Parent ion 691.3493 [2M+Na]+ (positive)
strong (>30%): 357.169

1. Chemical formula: C20H22N4O
2. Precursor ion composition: C40H44N8NaO2+
3. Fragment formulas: 357.169 C20H22N4NaO+
4. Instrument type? Bruker timsTOF Pro 2
5. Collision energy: 60 eV
6. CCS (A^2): 270.1
